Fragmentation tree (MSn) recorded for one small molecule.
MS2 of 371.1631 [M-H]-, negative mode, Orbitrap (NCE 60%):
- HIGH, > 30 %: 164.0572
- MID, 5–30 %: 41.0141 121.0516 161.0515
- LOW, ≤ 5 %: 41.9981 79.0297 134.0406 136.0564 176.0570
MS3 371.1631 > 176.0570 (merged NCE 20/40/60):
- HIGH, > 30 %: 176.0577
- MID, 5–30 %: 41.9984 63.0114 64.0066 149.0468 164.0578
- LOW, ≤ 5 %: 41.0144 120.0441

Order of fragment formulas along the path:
C18H20FN6O2- -(C11H14FNO)-> C7H6N5O-
Elemental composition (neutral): C18H21FN6O2. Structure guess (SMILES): Cn1ncc2c(=O)[nH]c(NCC(c3ccc(F)cc3)N3CCOCC3)nc21.
